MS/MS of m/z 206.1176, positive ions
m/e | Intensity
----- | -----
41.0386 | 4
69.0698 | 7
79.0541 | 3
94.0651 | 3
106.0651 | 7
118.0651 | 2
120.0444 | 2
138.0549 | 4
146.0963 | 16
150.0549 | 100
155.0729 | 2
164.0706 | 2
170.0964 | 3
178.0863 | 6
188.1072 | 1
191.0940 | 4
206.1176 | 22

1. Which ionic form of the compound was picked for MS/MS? [M+H]+
2. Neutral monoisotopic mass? 205.1103
3. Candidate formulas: C12H15NO2 (+0.2 ppm), C5H15N7S (-3.1 ppm), C7H16ClN5 (+4.4 ppm)
4. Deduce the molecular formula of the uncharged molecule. C12H15NO2
5. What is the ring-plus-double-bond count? 6
6. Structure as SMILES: O=C(O)c1ccc(N2CCCCC2)cc1
7. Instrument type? Orbitrap ID-X
8. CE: NCE 45
